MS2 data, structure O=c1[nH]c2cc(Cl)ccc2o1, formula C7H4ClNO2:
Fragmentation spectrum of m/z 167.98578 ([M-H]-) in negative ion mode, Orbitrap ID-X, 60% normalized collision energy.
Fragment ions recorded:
    m/z (Th)    Rel. Int.
-------------------------
    41.99806           12
    50.00309           21
    76.01865           36
    89.00266            5
   104.01346            2
   132.00833          100
   167.98480           15
